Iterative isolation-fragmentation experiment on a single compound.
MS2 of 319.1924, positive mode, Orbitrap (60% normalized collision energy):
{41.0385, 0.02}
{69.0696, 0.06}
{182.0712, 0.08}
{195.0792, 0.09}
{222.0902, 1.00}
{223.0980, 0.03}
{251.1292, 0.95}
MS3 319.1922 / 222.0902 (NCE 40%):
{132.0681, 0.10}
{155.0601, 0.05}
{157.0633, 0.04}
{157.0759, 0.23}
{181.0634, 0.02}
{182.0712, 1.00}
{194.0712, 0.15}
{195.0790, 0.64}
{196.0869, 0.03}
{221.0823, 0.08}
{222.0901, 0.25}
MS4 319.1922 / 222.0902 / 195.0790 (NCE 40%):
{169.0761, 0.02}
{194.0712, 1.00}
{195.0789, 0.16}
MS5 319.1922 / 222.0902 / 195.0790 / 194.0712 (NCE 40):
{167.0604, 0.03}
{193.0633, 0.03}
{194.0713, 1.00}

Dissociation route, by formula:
C20H23N4+, minus C7H13 gives C13H10N4+, minus CHN gives C12H9N3+, minus H gives C12H8N3+
Adduct	[M+H]+
Formula	C20H22N4
Smiles	CCCc1cc(NC2CCCC2)n2c(nc3ccccc32)c1C#N
